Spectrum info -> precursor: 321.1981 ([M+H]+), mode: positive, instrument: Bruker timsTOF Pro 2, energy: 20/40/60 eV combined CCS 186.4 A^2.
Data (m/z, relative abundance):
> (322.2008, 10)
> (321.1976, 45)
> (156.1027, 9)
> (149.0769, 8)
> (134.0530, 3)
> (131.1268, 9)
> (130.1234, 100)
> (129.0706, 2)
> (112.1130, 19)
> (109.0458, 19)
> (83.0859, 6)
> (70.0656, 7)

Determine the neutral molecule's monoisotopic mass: 320.1900
Any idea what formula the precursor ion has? C18H26FN2O2+
Top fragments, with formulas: 130.1234 C7H16NO+, 112.1130 C7H14N+, 109.0458 C7H6F+
The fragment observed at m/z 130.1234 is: C7H16NO+
What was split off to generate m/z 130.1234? C11H10FNO
Substructure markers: 109.0458 = fluorobenzyl
What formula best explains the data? C18H25FN2O2
RDB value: 7
Substructures: alcohol, urea, benzene ring, piperidine, aryl fluoride
Report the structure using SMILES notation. CC1(CO)CCN(C(=O)NC2CC(c3ccc(F)cc3)C2)CC1
